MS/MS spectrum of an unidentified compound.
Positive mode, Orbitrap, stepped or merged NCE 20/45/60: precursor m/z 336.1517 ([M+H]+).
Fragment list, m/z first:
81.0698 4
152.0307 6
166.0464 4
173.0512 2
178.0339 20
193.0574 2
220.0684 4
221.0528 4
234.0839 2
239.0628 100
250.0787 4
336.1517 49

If [M+H]+ is correct, the neutral compound is 336.1517 - 1.0073 = 335.1444 Da.
For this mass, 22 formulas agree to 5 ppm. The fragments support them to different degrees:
C17H19F2N3O2 -0.3 ppm, 100%
C8H21F3N7O2P -0.7 ppm, 83%
C11H21N5O7 +1.0 ppm, 83%
C12H25N5O2S2 -1.6 ppm, 93%
C18H23FNO2P -1.9 ppm, 78%
Fragment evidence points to C17H19F2N3O2; deviation -0.3 ppm, 9 rings plus double bonds.
Explained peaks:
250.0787 C12H10F2N3O+, loss of C5H10O
221.0528 C11H7F2N2O+, loss of C6H13NO
220.0684 C11H8F2N3+, loss of C6H12O2
178.0339 C9H4F2N2+, loss of C8H16NO2
81.0698 C6H9+, loss of C11H11F2N3O2
What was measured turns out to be c1(C(=O)NCC2CCCOC2)cc(C)n(-c2ccc(F)cc2F)n1, i.e. C17H19F2N3O2.
